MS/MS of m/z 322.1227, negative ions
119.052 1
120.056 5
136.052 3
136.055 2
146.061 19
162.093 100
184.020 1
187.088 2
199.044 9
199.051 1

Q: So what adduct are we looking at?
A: [M-H]-
Q: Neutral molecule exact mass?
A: 323.1304
Q: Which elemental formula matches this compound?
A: C15H21N3O3S
Q: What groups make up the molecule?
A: methoxy; sulfonamide; benzene ring; pyrazole
Q: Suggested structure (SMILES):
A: CCc1nn(C)cc1NS(=O)(=O)c1cc(C)c(OC)cc1C
Q: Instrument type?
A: Bruker timsTOF Pro 2
Q: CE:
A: 40 eV
Q: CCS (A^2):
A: 178.4
